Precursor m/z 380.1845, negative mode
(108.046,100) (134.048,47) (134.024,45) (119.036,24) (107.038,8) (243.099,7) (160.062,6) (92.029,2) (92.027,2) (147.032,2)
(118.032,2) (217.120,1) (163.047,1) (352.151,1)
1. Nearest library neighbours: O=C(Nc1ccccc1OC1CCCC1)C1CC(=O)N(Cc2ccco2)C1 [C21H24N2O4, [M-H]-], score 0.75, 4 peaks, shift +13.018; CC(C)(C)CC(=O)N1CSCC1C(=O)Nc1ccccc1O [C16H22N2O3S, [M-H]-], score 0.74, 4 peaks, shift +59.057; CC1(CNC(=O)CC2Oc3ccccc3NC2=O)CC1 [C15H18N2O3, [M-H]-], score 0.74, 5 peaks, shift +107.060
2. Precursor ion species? [M-H]-
3. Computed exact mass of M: 381.1913
4. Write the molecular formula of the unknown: C19H23N7O2
5. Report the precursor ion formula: C19H22N7O2-
6. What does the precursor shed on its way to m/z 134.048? C14H18N2O2
7. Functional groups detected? amide; tertiary amine; benzene ring; piperazine
8. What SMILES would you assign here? CCOc1ccccc1NC(=O)CN1CCN(c2ccc3nncn3n2)CC1
9. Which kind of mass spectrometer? Bruker timsTOF Pro 2
10. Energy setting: 40 eV
11. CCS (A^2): 200.4
